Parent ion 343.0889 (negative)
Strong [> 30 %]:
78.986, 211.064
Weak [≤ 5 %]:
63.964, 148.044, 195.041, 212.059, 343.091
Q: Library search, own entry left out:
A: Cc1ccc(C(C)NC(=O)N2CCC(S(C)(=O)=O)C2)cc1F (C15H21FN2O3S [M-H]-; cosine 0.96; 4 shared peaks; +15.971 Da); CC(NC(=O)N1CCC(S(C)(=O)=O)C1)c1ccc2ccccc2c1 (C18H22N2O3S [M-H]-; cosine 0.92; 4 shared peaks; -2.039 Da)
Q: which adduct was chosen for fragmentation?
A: [M-H]-
Q: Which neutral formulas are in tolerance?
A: C15H21ClN2O3S (+0.1 ppm), C11H20ClF2N4O2P (-5.4 ppm), C17H19ClF2O3 (-8.4 ppm); 95 CHNOPSFCl formulas within 10 ppm
Q: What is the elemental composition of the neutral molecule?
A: C15H21ClN2O3S
Q: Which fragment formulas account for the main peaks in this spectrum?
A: 211.064 C10H12ClN2O-; 148.044 C5H10NO2S-; 78.986 CH3O2S-; 63.964 O2S-
Q: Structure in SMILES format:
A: CS(=O)(=O)C1CCN(C(=O)NCCCc2ccc(Cl)cc2)C1
Q: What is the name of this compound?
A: N-[3-(4-chlorophenyl)propyl]-3-methanesulfonylpyrrolidine-1-carboxamide
Q: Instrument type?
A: Bruker timsTOF Pro 2
Q: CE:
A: 20 eV
Q: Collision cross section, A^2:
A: 183.3
